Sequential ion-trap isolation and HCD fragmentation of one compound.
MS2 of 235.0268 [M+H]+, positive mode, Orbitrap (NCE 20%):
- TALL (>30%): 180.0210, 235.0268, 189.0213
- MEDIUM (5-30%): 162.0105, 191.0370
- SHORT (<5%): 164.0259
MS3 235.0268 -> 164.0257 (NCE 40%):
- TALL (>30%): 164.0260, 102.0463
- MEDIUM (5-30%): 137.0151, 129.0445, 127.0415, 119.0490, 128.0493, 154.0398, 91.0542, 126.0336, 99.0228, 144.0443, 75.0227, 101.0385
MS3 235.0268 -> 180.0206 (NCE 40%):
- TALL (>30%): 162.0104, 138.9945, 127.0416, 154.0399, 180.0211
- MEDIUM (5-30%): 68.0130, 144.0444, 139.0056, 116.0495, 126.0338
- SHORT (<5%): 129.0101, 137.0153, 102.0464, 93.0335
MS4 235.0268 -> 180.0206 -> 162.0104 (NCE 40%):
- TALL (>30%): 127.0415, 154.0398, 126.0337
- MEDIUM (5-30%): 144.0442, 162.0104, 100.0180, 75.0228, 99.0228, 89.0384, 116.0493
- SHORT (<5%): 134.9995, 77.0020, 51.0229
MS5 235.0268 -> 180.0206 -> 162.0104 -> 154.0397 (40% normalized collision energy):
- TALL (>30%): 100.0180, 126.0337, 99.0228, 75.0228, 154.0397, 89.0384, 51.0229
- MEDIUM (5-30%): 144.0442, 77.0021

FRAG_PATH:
C11H8ClN2O2+ -(C2HNO)-> C9H7ClNO+ -(H2O)-> C9H5ClN+
Neutral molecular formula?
C11H7ClN2O2
Proposed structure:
O=C(O)c1cc(-c2ccccc2Cl)ncn1
